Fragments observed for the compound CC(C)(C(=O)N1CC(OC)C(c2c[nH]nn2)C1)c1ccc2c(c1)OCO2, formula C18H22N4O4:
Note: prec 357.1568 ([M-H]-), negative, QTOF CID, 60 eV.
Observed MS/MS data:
[91.0315, 11%] C5H3N2-;[92.0265, 5%] C4H2N3-;[93.0330, 3%] C6H5O-;[94.0402, 29%] C4H4N3-;[95.0478, 13%];[106.0407, 7%] C5H4N3-;[107.0484, 65%] C7H7O-;[108.0560, 88%] C5H6N3-;[109.0280, 18%] C6H5O2-;[117.0347, 10%] C8H5O-;[121.0634, 9%];[122.0688, 8%];[133.0513, 88%] C6H5N4-;[135.0669, 100%];[138.0677, 9%] C6H8N3O-;[139.0213, 2%];[157.0520, 5%];[222.0545, 4%]
CCS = 191.3
